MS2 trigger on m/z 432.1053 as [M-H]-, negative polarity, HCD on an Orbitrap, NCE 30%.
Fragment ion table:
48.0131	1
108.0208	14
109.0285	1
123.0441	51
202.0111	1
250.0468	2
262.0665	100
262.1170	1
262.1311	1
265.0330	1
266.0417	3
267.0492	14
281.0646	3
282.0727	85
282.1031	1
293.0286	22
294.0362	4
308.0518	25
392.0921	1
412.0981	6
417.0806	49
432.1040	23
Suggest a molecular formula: C22H18F3NO5. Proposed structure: COc1cccc(Oc2ccc(C(F)(F)F)cc2NC(=O)c2ccc(O)c(OC)c2)c1. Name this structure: 4-hydroxy-3-methoxy-N-[2-(3-methoxyphenoxy)-5-(trifluoromethyl)phenyl]benzamide.
